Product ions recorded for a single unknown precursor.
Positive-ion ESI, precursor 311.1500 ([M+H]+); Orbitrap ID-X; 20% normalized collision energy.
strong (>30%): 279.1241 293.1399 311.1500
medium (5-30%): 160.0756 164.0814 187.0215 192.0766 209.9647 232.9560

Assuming [M+H]+, what neutral mass results? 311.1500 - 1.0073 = 310.1427 Da.
Within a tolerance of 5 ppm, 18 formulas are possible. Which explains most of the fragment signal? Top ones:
C17H18N4O2 -0.8 ppm, 90%
C8H20FN8O2P -1.2 ppm, 84%
C9H20ClFN8O -1.7 ppm, 84%
C14H19FN4O3 -4.5 ppm, 90%
Rather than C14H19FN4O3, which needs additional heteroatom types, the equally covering C17H18N4O2 is selected (-0.8 ppm, RDBE 11).
What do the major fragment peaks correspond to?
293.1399 C17H17N4O+, loss of water (H2O)
279.1241 C16H15N4O+, loss of methanol (CH4O)
Thus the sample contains 7-ETHYL-N-(2-METHOXY-5-METHYLPHENYL)PYRAZOLO[1,5-A]PYRIMIDINE-5-CARBOXAMIDE (C17H18N4O2), drawn as CCc1cc(C(=O)Nc2cc(C)ccc2OC)nc2ccnn12.
